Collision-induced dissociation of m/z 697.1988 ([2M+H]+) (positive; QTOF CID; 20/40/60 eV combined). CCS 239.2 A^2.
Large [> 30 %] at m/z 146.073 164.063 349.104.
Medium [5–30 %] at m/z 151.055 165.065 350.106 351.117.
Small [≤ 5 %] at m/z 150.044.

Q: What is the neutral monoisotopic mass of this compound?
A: 348.0946
Q: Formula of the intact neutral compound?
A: C15H11F3N6O
Q: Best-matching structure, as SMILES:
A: c1c(F)ccc(F)c1NC(=O)CNc1cc(-n2cnnn2)ccc1F
